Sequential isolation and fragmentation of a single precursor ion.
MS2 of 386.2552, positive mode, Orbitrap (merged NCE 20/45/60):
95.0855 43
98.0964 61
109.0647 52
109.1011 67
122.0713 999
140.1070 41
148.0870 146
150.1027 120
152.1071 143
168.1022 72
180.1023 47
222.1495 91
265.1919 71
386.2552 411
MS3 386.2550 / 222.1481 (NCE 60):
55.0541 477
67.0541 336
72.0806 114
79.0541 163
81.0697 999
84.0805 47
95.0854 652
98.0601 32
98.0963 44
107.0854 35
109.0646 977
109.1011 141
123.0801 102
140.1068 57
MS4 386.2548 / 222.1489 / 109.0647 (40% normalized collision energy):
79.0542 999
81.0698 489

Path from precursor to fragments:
C21H32N5O2+, minus C8H12N4 gives C13H20NO2+, minus C6H11NO gives C7H9O+
{"adduct": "[M+H]+", "formula": "C21H31N5O2", "smiles": "O=C1CC2(CCCC2)CC(=O)N1CCCCN1CCN(c2ncccn2)CC1", "name": "buspirone"}
